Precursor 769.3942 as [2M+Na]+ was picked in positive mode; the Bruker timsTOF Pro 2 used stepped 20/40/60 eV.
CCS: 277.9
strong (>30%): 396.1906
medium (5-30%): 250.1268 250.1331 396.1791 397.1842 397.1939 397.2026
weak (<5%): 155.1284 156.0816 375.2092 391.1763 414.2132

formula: C21H23N7
fragments: 396.1906 C21H23N7Na+
smiles: CCCc1c(NCc2nnnn2-c2ccccc2)cnn1-c1ccccc1C
